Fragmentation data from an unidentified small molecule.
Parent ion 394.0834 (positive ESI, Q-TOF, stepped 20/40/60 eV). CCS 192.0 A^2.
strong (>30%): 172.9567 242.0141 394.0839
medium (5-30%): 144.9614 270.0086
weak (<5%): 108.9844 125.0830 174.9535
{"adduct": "[M+H]+", "formula": "C17H17Cl2N5O2", "groups": "amide; benzene ring; pyrrolidine; aryl chloride", "smiles": "O=C(C1CCCN1C(=O)c1ccc(Cl)c(Cl)c1)N1CCn2cnnc2C1"}
